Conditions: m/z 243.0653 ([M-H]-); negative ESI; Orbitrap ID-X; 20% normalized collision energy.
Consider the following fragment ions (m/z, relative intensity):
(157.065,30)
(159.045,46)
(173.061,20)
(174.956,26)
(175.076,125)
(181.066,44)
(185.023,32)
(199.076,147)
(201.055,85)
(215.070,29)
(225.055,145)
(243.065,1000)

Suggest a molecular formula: C14H12O4. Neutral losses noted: H2O (water) to 225.055. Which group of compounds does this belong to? Phenylpropanoids and polyketides > Stilbenes. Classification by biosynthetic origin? Shikimates and Phenylpropanoids / Stilbenoids / Monomeric stilbenes. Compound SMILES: c1(C=Cc2cc(O)cc(O)c2)ccc(O)cc1O. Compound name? Oxyresveratrol. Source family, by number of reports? Moraceae.
